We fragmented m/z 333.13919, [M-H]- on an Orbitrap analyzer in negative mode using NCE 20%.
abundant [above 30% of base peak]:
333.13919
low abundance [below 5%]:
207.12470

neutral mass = 334.1463
formula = C16H22N4O2S
smiles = O=C(N1CCC(n2nc(C3CC3)[nH]c2=O)CC1)C12CSC(C1)C2
